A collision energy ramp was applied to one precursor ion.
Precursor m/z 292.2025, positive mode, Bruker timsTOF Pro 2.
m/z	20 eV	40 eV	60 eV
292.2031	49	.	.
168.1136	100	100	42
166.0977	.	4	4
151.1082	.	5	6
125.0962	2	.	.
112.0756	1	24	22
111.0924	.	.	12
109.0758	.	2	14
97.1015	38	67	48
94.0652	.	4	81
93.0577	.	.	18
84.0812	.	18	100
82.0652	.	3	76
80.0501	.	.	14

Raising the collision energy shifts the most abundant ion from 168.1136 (C8H14N3O+) to 84.0812 (C5H10N+).
Question: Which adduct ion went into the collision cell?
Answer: [M+H]+
Question: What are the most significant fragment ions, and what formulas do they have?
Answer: 168.1136 C8H14N3O+; 112.0756 C6H10NO+; 111.0924 C6H11N2+; 109.0758 C6H9N2+; 97.1015 C7H13+; 94.0652 C6H8N+; 93.0577 C6H7N+; 84.0812 C5H10N+
Question: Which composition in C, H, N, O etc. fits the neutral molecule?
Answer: C16H25N3O2
Question: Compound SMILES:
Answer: C1CC(c2nc(C)no2)CCN1C(=O)C1CCCC(C)C1
